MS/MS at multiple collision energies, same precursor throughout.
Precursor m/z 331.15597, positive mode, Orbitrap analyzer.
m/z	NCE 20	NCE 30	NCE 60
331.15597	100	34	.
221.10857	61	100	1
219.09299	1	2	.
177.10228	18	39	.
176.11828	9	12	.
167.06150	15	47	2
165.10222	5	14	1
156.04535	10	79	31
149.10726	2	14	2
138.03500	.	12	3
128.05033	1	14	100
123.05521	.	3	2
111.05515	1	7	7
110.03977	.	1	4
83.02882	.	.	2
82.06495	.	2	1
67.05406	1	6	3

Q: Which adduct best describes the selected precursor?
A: [M+H]+
Q: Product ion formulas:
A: 221.10857 C12H14FN2O+, 177.10228 C10H13N2O+, 176.11828 C10H14N3+, 167.06150 C8H8FN2O+, 165.10222 C9H13N2O+, 149.10726 C9H13N2+, 138.03500 C7H5FNO+
Q: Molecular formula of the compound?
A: C17H19FN4O2
Q: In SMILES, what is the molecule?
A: O(CC1CCN(C(=O)c2cc(C)c(F)cn2)C1)c1ccc(C)nn1
